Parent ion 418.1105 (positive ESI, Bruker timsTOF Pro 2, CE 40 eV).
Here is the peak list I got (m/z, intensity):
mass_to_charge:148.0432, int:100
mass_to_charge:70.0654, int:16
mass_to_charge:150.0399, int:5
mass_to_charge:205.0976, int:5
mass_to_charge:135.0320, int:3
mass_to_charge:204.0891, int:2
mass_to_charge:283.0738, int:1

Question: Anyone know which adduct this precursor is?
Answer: [M+H]+
Question: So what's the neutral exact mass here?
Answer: 417.1028
Question: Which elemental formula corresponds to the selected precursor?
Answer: C16H24N3O6S2+
Question: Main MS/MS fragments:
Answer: 205.0976 C11H13N2O2+, 148.0432 C5H10NO2S+, 135.0320 C7H5NO2+, 70.0654 C4H8N+
Question: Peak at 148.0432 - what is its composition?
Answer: C5H10NO2S+
Question: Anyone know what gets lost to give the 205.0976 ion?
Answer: C5H11NO4S2
Question: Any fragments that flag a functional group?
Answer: 70.0654 = pyrrolinium (proline/pyrrolidine immonium)
Question: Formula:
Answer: C16H23N3O6S2
Question: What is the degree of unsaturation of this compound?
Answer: 7
Question: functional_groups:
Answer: amide, phenol, sulfonamide, benzene ring, pyrrolidine
Question: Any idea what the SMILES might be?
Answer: CS(=O)(=O)N1CCCC1C(=O)Nc1cc(S(=O)(=O)N2CCCC2)ccc1O
